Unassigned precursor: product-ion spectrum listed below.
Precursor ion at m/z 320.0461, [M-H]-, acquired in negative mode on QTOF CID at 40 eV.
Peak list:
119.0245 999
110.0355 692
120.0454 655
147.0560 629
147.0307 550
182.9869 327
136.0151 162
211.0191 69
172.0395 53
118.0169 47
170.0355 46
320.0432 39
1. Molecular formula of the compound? C12H11N5O4S
2. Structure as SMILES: c1(NS(=O)(=O)c2cnc3onc(CC)c3c2)ccc(O)nn1
3. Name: 3-ethyl-N-(6-hydroxypyridazin-3-yl)-[1,2]oxazolo[5,4-b]pyridine-5-sulfonamide
